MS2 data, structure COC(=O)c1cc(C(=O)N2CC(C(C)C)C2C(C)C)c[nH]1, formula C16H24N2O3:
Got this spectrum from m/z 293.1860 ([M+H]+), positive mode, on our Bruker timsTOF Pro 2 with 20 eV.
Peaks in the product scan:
152.0350 1.00 <C7H6NO3+>; 261.1602 0.30 <C15H21N2O2+>; 293.1865 0.25 <C16H25N2O3+>; 181.0616 0.23 <C8H9N2O3+>; 120.0086 0.18 <C6H2NO2+>;
142.1595 0.17 <C9H20N+>; 169.0615 0.03 <C7H9N2O3+>
CCS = 173.8
